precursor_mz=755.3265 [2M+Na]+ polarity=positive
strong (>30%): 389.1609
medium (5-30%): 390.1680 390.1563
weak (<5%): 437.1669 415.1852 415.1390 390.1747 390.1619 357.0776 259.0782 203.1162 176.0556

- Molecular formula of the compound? C20H22N4O3
- Functional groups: amide, benzene ring, pyrazole
- Structure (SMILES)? c1ccccc1-n1cc(C2OCCC2C(=O)N(C)Cc2cc(C)on2)cn1
- MS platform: Bruker timsTOF Pro 2
- Energy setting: stepped 20/40/60 eV
- Collision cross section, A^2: 267.7
